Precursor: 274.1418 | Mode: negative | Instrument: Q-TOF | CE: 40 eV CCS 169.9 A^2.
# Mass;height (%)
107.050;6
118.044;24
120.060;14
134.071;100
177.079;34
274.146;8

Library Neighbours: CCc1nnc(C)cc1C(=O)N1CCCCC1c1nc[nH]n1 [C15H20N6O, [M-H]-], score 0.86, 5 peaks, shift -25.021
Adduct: [M-H]-
Formula: C12H17N7O
Fragments: 177.079 C8H9N4O-, 134.071 C7H8N3-
Rdbe: 8
Smiles: CCn1ncc(C(=O)N2CCCCC2c2nc[nH]n2)n1
